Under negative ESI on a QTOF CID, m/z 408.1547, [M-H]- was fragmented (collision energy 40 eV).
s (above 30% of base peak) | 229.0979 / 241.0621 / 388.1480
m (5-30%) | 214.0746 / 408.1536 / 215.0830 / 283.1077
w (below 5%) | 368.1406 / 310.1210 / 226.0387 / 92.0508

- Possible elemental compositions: C20H22F3N3O3 (+1.6 ppm), C14H24FN5O8 (+2.7 ppm), C11H29Cl2N7O5 (+3.1 ppm); 132 CHNOPSFCl formulas within 10 ppm
- Proposed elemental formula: C20H22F3N3O3
- Determine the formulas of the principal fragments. 388.1480 C20H20F2N3O3-; 368.1406 C20H19FN3O3-; 310.1210 C17H16N3O3-; 283.1077 C16H15N2O3-; 241.0621 C13H9N2O3-; 229.0979 C13H13N2O2-; 215.0830 C12H11N2O2-; 214.0746 C12H10N2O2-
- What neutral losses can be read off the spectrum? FH (hydrogen fluoride) to 388.1480
- SMILES: COc1cc(OC)cc(-c2cccc(NC(=O)C3CCN(CC(F)(F)F)C3)n2)c1
- Name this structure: N-[6-(3,5-dimethoxyphenyl)pyridin-2-yl]-1-(2,2,2-trifluoroethyl)pyrrolidine-3-carboxamide
